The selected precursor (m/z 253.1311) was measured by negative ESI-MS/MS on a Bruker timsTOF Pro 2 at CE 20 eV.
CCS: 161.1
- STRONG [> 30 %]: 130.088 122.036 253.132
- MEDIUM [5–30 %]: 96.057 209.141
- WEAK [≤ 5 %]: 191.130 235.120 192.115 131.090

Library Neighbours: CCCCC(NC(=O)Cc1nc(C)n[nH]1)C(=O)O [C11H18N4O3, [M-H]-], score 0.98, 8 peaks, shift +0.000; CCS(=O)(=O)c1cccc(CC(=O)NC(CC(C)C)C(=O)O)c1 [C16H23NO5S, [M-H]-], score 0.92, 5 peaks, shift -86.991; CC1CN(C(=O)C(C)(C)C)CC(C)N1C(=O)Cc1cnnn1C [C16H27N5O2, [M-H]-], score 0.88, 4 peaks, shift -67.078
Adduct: [M-H]-
Candidate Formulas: C11H18N4O3 (+1.9 ppm), C8H19FN4O4 (-2.6 ppm), C9H23N2O4P (-4.6 ppm); 10 CHNOPSFCl formulas within 10 ppm
Formula: C11H18N4O3
Neutral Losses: CO2 (carbon dioxide) to 209.141
Groups: carboxylic acid; amide
Smiles: Cc1n[nH]c(CC(=O)NC(CC(C)C)C(=O)O)n1
